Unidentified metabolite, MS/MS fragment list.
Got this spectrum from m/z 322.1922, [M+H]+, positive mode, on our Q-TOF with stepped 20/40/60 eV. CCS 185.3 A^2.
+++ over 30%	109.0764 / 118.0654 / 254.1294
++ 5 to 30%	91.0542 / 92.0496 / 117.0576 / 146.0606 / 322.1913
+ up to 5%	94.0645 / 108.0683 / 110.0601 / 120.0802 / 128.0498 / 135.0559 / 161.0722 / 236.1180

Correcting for [M+H]+, the parent compound comes out at 322.1922 - 1.0073 = 321.1849 Da.
17 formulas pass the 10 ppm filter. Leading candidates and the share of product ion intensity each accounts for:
C12H25ClFN7 +1.6 ppm, 71%
C20H23N3O +2.5 ppm, 100%
C18H28NO2P -2.6 ppm, 82%
C19H28ClNO -3.2 ppm, 81%
C13H20FN9 +7.3 ppm, 87%
Fragment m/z 161.0722 (C9H9N2O+) is derivable from C20H23N3O only; C13H20FN9 lacks the atoms for it.
Formula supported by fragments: C20H23N3O, +2.5 ppm, RDBE 11.
Breaking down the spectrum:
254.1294 C15H16N3O+, loss of C5H8
146.0606 C9H8NO+, loss of C11H16N2
118.0654 C8H8N+, loss of C12H16N2O
117.0576 C8H7N+, loss of C12H17N2O
109.0764 C6H9N2+, loss of C14H15NO
92.0496 C6H6N+, loss of C14H18N2O
91.0542 C7H7+, loss of C13H17N3O
Give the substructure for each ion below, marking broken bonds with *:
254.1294 *Nc1cccc(NC(=O)C2CC2c2cccnc2)c1
146.0606 *C(=O)C1CC1c1cccnc1
118.0654 *C1CC1c1cccnc1
117.0576 *C1CC1c1cccnc1
Verdict: N-[3-(cyclopentylamino)phenyl]-2-(pyridin-3-yl)cyclopropane-1-carboxamide, formula C20H23N3O, SMILES O=C(Nc1cccc(NC2CCCC2)c1)C1CC1c1cccnc1.
